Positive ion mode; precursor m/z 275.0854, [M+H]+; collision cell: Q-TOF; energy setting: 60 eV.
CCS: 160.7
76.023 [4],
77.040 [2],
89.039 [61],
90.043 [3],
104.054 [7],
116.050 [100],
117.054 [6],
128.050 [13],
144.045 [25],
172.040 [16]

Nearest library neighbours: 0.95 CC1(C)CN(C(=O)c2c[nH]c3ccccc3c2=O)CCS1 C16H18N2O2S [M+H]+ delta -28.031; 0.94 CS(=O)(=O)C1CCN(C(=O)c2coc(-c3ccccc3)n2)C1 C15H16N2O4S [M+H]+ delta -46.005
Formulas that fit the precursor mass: C14H14N2O2S (+1.9 ppm), C11H12F6O (-4.1 ppm), C8H17Cl2FN4O (+6.5 ppm), C9H14F4N2OS (+6.7 ppm); 40 CHNOPSFCl formulas within 10 ppm
Which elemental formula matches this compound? C14H14N2O2S
Identify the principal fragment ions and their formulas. 172.040 C10H6NO2+; 144.045 C9H6NO+; 128.050 C9H6N+; 116.050 C8H6N+; 104.054 C4H10NS+; 76.023 C2H6NS+
Ring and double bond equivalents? 9
Q: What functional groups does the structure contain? amide; thioether; benzene ring; pyridine
2D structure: O=C(c1c[nH]c2ccccc2c1=O)N1CCSCC1
